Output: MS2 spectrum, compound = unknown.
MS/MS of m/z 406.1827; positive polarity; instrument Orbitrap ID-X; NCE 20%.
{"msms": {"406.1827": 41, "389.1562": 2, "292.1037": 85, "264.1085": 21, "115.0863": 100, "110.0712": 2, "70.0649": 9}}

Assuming [M+H]+, what neutral mass results? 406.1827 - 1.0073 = 405.1754 Da.
Mass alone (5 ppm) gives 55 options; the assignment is C17H23N7O5, error -1.6 ppm, RDBE 10.
Key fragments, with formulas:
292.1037 C12H14N5O4+, loss of C5H10N2O
264.1085 C11H14N5O3+, loss of C6H10N2O2
115.0863 C5H11N2O+, loss of C12H13N5O4
70.0649 C4H8N+, loss of C13H16N6O5; pyrrolinium (proline/pyrrolidine immonium)
Putative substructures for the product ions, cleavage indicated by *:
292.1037 *C(=O)C(Cc1cnc[nH]1)NC(=O)C1CC(=O)N(C)C(=O)N1
264.1085 *C(Cc1cnc[nH]1)NC(=O)C1CC(=O)N(C)C(=O)N1
115.0863 *N1CCCC1C(N)=O
70.0649 *C1CCCN1*
Superclass/class: Amino acids, peptides, and analogues
Identified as Taltirelin (C17H23N7O5); SMILES: CN1C(=O)CC(C(=O)NC(Cc2cnc[nH]2)C(=O)N2CCCC2C(N)=O)NC1=O
